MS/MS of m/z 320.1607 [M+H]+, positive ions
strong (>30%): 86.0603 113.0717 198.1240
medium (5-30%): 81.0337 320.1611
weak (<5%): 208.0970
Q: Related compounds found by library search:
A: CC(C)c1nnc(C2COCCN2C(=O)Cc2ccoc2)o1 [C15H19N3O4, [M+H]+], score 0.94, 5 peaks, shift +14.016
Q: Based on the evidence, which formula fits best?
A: C16H21N3O4
Q: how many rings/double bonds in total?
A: 8
Q: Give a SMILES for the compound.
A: o1c(C(C)C)nnc1C1COCCN1C(=O)CCc1ccco1
Q: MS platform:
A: Bruker timsTOF Pro 2
Q: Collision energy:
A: 20/40/60 eV combined
Q: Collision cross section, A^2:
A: 169.1
